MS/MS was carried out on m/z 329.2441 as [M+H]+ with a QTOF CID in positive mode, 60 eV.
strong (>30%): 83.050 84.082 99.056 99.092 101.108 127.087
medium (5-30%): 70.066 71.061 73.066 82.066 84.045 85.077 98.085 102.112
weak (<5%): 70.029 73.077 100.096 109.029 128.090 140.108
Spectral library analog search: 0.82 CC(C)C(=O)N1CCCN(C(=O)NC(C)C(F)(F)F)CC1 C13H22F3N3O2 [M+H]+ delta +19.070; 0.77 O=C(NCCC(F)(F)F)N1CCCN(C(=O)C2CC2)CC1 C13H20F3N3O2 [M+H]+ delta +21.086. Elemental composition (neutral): C17H32N2O4. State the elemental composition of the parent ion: C17H33N2O4+. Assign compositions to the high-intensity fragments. 127.087 C6H11N2O+, 101.108 C5H13N2+, 99.092 C5H11N2+, 84.082 C5H10N+, 83.050 C5H7O+. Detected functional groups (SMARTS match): amide; methoxy. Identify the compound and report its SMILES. COC(C)(C)CC(=O)N1CCCN(C(=O)CC(C)(C)OC)CC1.
